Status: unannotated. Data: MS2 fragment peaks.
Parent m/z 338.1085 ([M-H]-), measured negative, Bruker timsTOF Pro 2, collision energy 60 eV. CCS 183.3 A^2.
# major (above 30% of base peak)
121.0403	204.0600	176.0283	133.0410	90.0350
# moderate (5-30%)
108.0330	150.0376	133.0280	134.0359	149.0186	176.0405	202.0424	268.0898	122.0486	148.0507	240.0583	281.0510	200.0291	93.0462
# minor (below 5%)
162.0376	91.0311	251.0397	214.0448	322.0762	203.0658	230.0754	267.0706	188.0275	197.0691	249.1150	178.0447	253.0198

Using [M-H]-, the arithmetic 338.1085 + 1.0073 gives 339.1158 Da for M.
Of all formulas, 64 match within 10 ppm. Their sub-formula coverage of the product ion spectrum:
C17H17N5OS +1.2 ppm, 100%
C15H19FN3O3P +2.9 ppm, 100%
C15H22N3O2PS -3.7 ppm, 99%
Result: C17H17N5OS (+1.2 ppm, RDBE 12). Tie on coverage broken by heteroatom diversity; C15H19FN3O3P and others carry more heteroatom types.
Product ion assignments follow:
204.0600 C10H10N3S-, loss of C7H6N2O
176.0283 C8H6N3S-, loss of C9H10N2O
149.0186 C7H5N2S-, loss of C10H11N3O
134.0359 C6H4N3O-, loss of C11H12N2S
133.0410 C7H5N2O-, loss of C10H11N3S
133.0280 C6H3N3O-, loss of C11H13N2S
121.0403 C6H5N2O-, loss of C11H11N3S
Solution: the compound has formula C17H17N5OS and SMILES C1Cc2c(nc[nH]c2=O)CN1c1ncnc2sc3c(c12)CCCC3.
